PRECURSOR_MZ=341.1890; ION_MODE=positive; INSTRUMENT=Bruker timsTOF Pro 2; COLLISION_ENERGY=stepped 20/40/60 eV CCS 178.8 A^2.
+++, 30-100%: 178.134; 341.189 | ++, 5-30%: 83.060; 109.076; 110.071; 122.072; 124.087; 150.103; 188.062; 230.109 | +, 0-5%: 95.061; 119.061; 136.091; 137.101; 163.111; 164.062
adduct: [M+H]+
neutral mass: 340.1812
fragments: 230.109 C13H13FN3+; 178.134 C10H16N3+; 110.071 C5H8N3+
formula: C18H21FN6
rdbe: 11
groups: benzene ring, piperidine, pyrazole, pyrimidine, aryl fluoride
smiles: Cc1cc(N2CCCC(Nc3ncnc4c(F)cccc34)C2)n(C)n1
